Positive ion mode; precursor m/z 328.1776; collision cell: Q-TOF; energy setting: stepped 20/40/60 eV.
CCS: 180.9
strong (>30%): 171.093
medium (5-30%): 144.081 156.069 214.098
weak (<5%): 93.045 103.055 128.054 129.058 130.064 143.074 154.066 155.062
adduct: [M+H]+
formula: C17H21N5O2
smiles: CCN1CN(C(=O)NC(C)c2ccccc2-n2cccn2)CC1=O
